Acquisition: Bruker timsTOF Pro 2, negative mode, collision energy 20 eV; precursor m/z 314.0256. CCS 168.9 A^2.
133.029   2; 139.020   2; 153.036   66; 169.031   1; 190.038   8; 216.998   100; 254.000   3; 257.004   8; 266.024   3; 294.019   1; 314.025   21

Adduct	[M-H]-
Neutral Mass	315.0325
Candidate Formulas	C7H6F5N7S (+1.0 ppm), C11H10FN3O5S (+1.1 ppm), C6H13F4N3O3S2 (-1.8 ppm), C7H15ClN5O3PS (+2.2 ppm), C8H12Cl2FN5O3 (+8.7 ppm); 72 CHNOPSFCl formulas within 10 ppm
Formula	C11H10FN3O5S
Fragments	266.024 C10H8N3O4S-; 216.998 C8H6FO4S-; 153.036 C8H6FO2-
Groups	ester, methoxy, sulfonamide, benzene ring, aryl fluoride
Smiles	COC(=O)c1ccc(S(=O)(=O)Nc2noc(C)n2)c(F)c1
